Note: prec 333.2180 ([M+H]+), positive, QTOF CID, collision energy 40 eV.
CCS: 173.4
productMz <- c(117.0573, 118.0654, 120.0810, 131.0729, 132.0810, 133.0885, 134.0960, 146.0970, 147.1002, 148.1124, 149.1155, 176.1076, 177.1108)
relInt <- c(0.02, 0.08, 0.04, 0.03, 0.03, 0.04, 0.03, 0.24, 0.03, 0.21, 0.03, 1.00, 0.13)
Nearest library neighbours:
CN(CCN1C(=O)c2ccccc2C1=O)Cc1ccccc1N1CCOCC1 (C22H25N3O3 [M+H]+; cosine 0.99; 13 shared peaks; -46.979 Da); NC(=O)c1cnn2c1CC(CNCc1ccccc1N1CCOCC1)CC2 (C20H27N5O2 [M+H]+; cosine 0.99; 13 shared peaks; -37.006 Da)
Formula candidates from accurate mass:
C19H28N2O3 (+2.2 ppm), C13H29N6O2P (+5.3 ppm), C14H28F4N2O2 (+6.1 ppm), C12H25FN8O2 (+6.8 ppm), C16H32N2O3S (-7.9 ppm); 19 CHNOPSFCl formulas within 10 ppm
Molecular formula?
C19H28N2O3
Enter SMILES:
CC1OCCCC1C(=O)N(C)Cc1ccccc1N1CCOCC1
